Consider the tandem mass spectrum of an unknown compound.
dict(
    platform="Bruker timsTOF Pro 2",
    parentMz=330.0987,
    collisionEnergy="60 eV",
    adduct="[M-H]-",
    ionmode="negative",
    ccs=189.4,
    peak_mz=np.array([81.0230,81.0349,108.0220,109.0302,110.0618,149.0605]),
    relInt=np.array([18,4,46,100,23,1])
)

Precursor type [M-H]-; M(neutral) = 330.0987 + 1.0073 = 331.1060 Da.
Elemental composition C17H17NO6 (+1.2 ppm, RDBE 10), picked from 62 formulas within 10 ppm.
MS2 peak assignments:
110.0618 C6H8NO-, loss of C11H8O5
109.0302 C6H5O2-, loss of C11H11NO4
108.0220 C6H4O2-, loss of C11H12NO4
81.0349 C5H5O-, loss of C12H11NO5
81.0230 C4H3NO-, loss of C13H13O5
Substructures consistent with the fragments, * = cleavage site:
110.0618 *NCc1cc(*)c(C)o1
81.0349 *c1cc(*)c(C)o1
Formula C17H17NO6 - structure Cc1oc(CNC(=O)C2Oc3ccccc3OC2C)cc1C(=O)O.
